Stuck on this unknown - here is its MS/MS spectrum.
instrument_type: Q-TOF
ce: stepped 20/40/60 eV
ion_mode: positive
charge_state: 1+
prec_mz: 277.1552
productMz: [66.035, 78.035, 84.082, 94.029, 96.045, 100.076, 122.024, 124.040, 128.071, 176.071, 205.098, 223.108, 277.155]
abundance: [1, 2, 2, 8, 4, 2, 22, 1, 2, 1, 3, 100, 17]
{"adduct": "[M+H]+", "neutral_mass": "276.1474", "formula": "C15H20N2O3", "rdbe": "7", "smiles": "O=C(c1ccnc(OC2CCC2)c1)N1CCC(CO)C1"}
